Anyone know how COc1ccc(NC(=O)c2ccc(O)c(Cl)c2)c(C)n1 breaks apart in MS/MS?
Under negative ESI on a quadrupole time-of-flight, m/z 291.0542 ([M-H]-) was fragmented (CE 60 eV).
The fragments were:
strong (>30%): 122.0489 [C6H6N2O-] 125.9882 [C6H3ClO-]
medium (5-30%): 121.0395 [C6H5N2O-]
weak (<5%): 97.9915 [C5H3Cl-]
CCS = 170.8
